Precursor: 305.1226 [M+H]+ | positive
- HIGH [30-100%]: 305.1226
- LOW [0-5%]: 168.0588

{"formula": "C15H17FN4S", "fragments": "168.0588 C7H10N3S+", "smiles": "CSc1nccc(N2CCN(c3ccccc3F)CC2)n1", "instrument": "Orbitrap ID-X", "collision_energy": "NCE 20%"}
